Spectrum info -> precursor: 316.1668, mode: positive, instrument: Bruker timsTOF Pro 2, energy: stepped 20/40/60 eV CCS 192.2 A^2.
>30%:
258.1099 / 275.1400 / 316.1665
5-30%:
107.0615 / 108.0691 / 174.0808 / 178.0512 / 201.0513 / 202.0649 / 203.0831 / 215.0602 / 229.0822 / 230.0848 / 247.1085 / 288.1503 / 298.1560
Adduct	[M+H]+
Neutral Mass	315.1583
Formula	C17H21N3O3
Smiles	CCOc1cc(NC(=O)c2cc(C)nc(C)n2)cc(OCC)c1
